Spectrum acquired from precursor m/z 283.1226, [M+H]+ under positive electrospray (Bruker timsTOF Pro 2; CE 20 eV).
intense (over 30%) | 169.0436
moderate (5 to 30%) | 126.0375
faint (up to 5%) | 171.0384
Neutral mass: 282.1150. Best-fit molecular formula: C12H18N4O2S. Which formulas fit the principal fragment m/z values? 169.0436 C7H9N2OS+; 126.0375 C6H8NS+. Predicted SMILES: C1(=O)CN(C(=O)NCCc2ncc(C)s2)CN1CC.
